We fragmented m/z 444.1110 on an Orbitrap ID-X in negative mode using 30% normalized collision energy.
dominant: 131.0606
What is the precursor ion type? [M-H]-. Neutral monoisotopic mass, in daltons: 445.1185. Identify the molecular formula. C20H21Cl2N7O. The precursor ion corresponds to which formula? C20H20Cl2N7O-. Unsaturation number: 13. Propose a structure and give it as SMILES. Cc1ccc(-n2nnnc2CN2CCN(C(=O)Nc3ccc(Cl)c(Cl)c3)CC2)cc1.
